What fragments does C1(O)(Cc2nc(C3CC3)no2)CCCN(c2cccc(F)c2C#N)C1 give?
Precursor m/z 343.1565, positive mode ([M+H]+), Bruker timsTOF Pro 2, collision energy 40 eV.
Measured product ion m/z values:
<mz>147.0363 149.0519 172.0549 198.0731 199.0671 200.0746 202.0793 213.0835 214.0897 215.0986 230.1085 241.0766</mz>
<intensity>0.04 0.05 0.02 0.04 0.03 0.18 0.03 0.05 0.03 1.00 0.09 0.03</intensity>
<ann>"C8H4FN2+" "C8H6FN2+" "C11H7FN+" "C13H9FN+" "C12H8FN2+" "C12H9FN2+" "" "C13H10FN2+" "C13H11FN2+" "C13H12FN2+" "C13H13FN3+" ""</ann>
